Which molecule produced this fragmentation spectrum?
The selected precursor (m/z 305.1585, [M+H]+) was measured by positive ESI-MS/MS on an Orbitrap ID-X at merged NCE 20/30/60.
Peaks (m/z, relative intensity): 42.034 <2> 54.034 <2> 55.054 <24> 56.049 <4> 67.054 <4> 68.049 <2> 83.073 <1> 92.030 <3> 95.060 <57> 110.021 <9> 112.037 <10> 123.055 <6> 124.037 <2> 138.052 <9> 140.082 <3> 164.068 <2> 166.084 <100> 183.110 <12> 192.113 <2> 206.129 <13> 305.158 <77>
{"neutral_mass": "304.1511", "formula": "C13H19F3N4O", "smiles": "Cn1cc(CC(=O)NC2CCN(CC(F)(F)F)CC2)cn1"}
